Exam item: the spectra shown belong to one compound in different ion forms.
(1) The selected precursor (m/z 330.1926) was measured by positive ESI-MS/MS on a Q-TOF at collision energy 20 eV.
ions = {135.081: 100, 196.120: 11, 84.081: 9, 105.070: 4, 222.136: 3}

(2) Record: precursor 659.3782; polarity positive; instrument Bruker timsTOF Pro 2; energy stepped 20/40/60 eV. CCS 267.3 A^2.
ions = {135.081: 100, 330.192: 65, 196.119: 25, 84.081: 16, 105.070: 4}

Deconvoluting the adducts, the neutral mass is 329.1853 from 330.1926 as [M+H]+, 329.1855 from 659.3782 as [2M+H]+.
Formula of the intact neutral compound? C17H23N5O2. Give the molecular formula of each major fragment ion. from the [M+H]+ precursor, 222.136 C10H16N5O+, 196.120 C8H14N5O+, 135.081 C9H11O+, 105.070 C8H9+, 84.081 C5H10N+. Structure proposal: COc1ccccc1C(C)NC(=O)c1cn(C2CCNCC2)nn1. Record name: N-[1-(2-methoxyphenyl)ethyl]-1-(piperidin-4-yl)-1H-1,2,3-triazole-4-carboxamide.
